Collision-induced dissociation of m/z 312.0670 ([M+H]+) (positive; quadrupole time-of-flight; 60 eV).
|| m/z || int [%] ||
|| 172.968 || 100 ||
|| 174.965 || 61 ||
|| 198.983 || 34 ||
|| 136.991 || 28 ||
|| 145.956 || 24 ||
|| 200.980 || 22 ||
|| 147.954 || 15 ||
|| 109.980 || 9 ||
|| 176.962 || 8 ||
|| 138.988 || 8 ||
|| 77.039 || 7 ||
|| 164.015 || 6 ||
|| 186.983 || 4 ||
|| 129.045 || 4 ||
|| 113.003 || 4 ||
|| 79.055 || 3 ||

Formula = C14H15Cl2N3O
Smiles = OCC1C2CN(Cc3cn4cc(Cl)cc(Cl)c4n3)CC12
